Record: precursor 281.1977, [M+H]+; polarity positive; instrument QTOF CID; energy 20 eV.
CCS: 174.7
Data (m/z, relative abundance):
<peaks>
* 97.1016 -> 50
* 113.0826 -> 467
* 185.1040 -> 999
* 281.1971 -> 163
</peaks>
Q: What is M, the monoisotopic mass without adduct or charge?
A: 280.1899
Q: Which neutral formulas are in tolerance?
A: C14H24N4O2 (+1.8 ppm), C11H25FN4O3 (-2.3 ppm), C9H25ClN8 (+4.8 ppm), C13H28O6 (+6.5 ppm); 6 CHNOPSFCl formulas within 10 ppm
Q: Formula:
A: C14H24N4O2
Q: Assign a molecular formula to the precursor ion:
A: C14H25N4O2+
Q: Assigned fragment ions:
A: 185.1040 C7H13N4O2+; 113.0826 C4H9N4+; 97.1016 C7H13+
Q: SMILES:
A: CC(OC1CCCCCC1)C(=O)NCc1nncn1C
